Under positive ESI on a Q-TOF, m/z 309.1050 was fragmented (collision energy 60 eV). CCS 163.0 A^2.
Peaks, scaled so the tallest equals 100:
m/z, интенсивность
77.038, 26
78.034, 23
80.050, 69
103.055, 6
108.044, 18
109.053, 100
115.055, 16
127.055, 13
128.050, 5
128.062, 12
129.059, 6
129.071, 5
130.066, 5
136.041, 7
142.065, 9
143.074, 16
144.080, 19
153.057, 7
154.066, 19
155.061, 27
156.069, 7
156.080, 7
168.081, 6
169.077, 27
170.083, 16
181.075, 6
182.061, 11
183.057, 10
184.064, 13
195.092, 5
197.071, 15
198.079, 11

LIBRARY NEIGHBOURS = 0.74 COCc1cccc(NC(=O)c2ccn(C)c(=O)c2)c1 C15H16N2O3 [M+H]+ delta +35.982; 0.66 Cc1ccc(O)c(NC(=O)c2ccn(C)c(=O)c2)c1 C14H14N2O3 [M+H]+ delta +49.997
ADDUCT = [M+H]+
CANDIDATE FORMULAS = C15H14F2N2O3 (+1.5 ppm), C12H15F3N2O4 (-2.2 ppm), C10H15ClF2N6O (+4.3 ppm); 54 CHNOPSFCl formulas within 10 ppm
FORMULA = C15H14F2N2O3
PRECURSOR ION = C15H15F2N2O3+
FRAGMENTS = 154.066 C8H9FNO+, 109.053 C6H7NO+, 80.050 C5H6N+, 78.034 C5H4N+, 77.038 C6H5+
SMILES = Cc1ccc(NC(=O)c2ccn(C)c(=O)c2)cc1OC(F)F
